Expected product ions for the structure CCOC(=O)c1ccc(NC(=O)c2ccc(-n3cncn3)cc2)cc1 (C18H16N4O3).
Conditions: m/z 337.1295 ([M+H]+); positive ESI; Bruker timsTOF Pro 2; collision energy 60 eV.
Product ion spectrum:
MZ,RelativeIntensity,Annotation
90.034,0.76,C6H4N+
104.026,0.19,
117.045,0.36,
118.029,0.93,C7H4NO+
144.056,0.22,C8H6N3+
145.040,0.86,
145.064,1.00,
172.051,0.86,C9H6N3O+
CCS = 199.8
